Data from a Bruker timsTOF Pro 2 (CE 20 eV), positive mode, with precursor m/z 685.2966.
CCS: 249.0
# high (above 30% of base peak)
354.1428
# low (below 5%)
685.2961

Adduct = [2M+Na]+
Formula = C17H21N3O4
Fragments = 354.1428 C17H21N3NaO4+
